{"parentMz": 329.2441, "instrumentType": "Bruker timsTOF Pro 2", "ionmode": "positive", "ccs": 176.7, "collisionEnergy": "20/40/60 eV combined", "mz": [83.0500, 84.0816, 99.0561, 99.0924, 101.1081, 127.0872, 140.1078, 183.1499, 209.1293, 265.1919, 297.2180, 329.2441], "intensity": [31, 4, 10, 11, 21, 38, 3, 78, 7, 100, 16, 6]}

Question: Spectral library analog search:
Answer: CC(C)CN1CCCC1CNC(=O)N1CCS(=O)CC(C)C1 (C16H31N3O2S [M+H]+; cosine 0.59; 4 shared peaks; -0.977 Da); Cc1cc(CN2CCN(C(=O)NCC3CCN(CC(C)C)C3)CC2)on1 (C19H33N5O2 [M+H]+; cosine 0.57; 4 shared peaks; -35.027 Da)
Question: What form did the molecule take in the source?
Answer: [M+H]+
Question: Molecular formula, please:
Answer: C17H32N2O4
Question: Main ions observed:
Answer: 265.1919 C15H25N2O2+; 183.1499 C10H19N2O+; 127.0872 C6H11N2O+
Question: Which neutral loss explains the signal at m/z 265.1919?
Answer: C2H8O2
Question: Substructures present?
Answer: amide; methoxy
Question: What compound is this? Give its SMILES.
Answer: COC(C)(C)CC(=O)N1CCCN(C(=O)CC(C)(C)OC)CC1
